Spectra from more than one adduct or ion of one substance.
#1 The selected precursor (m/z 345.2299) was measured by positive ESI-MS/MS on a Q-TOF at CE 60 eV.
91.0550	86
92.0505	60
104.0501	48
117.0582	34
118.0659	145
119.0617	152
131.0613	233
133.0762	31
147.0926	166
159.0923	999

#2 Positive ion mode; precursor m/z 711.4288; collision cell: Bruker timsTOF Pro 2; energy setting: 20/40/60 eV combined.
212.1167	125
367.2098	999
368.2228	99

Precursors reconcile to 344.2226 from 345.2299 as [M+H]+, 344.2198 from 711.4288 as [2M+Na]+.
formula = C19H28N4O2
fragments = from the [2M+Na]+ precursor, 367.2098 C19H28N4NaO2+; 212.1167 C11H15N3Na+
smiles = CCn1c(CN(C)C(=O)CNC(=O)CC(C)(C)C)nc2ccccc21
